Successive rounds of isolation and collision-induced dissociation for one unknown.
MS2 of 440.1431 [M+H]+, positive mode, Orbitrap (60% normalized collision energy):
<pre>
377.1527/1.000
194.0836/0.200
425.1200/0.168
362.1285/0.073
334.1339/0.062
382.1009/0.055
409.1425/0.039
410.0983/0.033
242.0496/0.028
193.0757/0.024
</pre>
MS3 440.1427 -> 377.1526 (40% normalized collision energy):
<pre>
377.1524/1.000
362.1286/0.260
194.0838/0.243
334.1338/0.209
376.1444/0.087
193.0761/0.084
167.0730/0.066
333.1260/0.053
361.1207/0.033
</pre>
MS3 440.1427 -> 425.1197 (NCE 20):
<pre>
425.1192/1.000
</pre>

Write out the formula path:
C26H22N3O2S+ -(CH3OS)-> C25H19N3O+
C26H22N3O2S+ -(CH3)-> C25H19N3O2S+
Molecular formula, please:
C26H21N3O2S
What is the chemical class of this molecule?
Azoles / Imidazoles
Write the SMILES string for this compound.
COc1ccc2cc(-c3nc(-c4ccc([S+](C)[O-])cc4)[nH]c3-c3ccncc3)ccc2c1
